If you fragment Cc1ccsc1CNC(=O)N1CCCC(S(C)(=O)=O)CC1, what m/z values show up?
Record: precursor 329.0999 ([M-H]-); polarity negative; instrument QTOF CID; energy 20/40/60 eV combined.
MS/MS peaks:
63.963 13 O2S-
78.986 100 CH3O2S-
97.012 12 C5H5S-
176.075 2 C7H14NO2S-
329.102 48 C14H21N2O3S2-
Ion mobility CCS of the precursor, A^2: 173.5
